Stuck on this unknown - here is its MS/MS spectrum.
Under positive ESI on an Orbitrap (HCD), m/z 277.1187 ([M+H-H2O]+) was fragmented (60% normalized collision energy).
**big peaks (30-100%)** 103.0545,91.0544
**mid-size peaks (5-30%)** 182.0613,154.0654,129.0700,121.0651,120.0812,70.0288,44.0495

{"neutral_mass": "294.1216", "precursor_ion": "C14H17N2O4+", "fragments": "121.0651 C8H9O+; 120.0812 C8H10N+; 103.0545 C8H7+; 91.0544 C7H7+; 70.0288 C3H4NO+", "diagnostic_ions": "120.0812 = phenylalanine immonium, 91.0544 = benzyl/tropylium", "formula": "C14H18N2O5", "rdbe": "7", "class": "Organic acids and derivatives > Carboxylic acids and derivatives > Amino acids, peptides, and analogues", "groups": "carboxylic acid; ester; amide; methoxy; primary amine; benzene ring", "smiles": "COC(=O)C(Cc1ccccc1)NC(=O)C(N)CC(=O)O", "name": "aspartame"}
